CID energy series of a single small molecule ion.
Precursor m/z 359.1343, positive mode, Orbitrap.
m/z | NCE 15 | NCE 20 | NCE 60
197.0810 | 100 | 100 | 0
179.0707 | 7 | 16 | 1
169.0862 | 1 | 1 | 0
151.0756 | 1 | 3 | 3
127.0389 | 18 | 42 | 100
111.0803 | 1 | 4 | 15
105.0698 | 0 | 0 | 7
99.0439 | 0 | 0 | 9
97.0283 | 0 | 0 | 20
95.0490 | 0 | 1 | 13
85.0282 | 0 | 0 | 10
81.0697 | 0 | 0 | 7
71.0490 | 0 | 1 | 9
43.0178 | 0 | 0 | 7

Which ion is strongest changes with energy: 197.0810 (C10H13O4+) at the low end, 127.0389 (C6H7O3+) at the high end.
Precursor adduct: [M+H]+. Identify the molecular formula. C16H22O9. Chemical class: Organic oxygen compounds > Organooxygen compounds > Carbohydrates and carbohydrate conjugates. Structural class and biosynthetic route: Terpenoids / Monoterpenoids / Secoiridoid monoterpenoids. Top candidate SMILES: C=CC1C(OC2OC(CO)C(O)C(O)C2O)OC=C2C(=O)OCCC21. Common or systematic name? Sweroside.
